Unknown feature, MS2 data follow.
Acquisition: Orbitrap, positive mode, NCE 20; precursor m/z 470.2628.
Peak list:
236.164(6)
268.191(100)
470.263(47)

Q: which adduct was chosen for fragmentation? [M+H]+
Write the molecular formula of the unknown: C24H34F3N3O3
2D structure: COC1COCCC1NC1CCC(C(=O)N2CCc3ncc(C(F)(F)F)cc3C2)(C(C)C)C1
